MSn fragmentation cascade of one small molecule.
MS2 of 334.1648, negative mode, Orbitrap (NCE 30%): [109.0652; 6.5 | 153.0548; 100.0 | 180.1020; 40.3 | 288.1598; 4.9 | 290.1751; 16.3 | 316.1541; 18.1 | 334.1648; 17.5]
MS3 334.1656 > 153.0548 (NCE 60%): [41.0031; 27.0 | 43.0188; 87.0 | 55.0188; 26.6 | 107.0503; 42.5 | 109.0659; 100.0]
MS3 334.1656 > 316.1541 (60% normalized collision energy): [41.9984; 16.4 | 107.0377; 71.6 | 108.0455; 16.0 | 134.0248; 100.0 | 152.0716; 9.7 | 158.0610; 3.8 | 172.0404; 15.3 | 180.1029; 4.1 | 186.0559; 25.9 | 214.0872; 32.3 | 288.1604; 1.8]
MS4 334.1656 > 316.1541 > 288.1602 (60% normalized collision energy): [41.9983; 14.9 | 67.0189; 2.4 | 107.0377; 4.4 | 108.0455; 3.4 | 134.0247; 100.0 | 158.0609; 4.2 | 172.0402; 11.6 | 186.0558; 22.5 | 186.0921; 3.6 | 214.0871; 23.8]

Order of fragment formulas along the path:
C18H24NO5- -(C10H15NO2)-> C8H9O3-
C18H24NO5- -(H2O)-> C18H22NO4- -(CO)-> C17H22NO3-
Adduct: [M-H]-
Formula: C18H25NO5
Name: 2-{[3-(2-ethoxyethoxy)anilino]carbonyl}cyclohexanecarboxylic acid
Smiles: CCOCCOc1cccc(NC(=O)C2CCCCC2C(=O)O)c1
